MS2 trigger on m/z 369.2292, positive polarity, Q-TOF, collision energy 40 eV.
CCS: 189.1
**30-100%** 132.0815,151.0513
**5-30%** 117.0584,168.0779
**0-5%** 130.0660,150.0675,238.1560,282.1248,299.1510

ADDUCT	[M+H]+
NEUTRAL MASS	368.2212
PRECURSOR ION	C21H29N4O2+
FRAGMENTS	282.1248 C16H16N3O2+, 168.0779 C7H10N3O2+, 151.0513 C7H7N2O2+, 132.0815 C9H10N+, 130.0660 C9H8N+, 117.0584 C8H7N+
FORMULA	C21H28N4O2
RDBE	10
GROUPS	amide; pyridine; pyrazole
SMILES	CCC(CC)N(C(=O)c1cc2n(n1)CCCO2)C1CCCc2cccnc21
